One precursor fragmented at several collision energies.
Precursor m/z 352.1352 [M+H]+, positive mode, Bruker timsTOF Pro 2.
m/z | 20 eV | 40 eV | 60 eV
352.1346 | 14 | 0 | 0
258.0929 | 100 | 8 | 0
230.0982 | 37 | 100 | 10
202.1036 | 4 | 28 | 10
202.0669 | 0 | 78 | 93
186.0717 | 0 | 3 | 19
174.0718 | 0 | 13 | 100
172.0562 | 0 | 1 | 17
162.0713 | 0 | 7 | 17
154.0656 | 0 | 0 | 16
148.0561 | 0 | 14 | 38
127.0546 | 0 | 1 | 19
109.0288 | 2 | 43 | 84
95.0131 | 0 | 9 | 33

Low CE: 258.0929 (C15H13FNO2+) most intense. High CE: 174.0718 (C11H9FN+) most intense.
Question: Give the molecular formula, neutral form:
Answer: C21H18FNO3
Question: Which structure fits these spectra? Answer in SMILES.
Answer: O=C(c1occc1COc1ccccc1)N1CCCc2ccc(F)cc21
